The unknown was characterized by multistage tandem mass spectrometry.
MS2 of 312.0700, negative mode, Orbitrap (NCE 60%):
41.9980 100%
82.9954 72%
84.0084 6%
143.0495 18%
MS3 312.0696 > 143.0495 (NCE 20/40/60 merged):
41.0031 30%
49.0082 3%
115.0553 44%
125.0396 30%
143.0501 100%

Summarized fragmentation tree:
C17H14NO3S- -(C7H7NO2S)-> C10H7O-
Question: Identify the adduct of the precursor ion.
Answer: [M-H]-
Question: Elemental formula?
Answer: C17H15NO3S
Question: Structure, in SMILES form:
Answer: O=C(NCC(O)c1ccc(-c2ccco2)cc1)c1cccs1
Question: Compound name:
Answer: N-{2-[4-(furan-2-yl)phenyl]-2-hydroxyethyl}thiophene-2-carboxamide
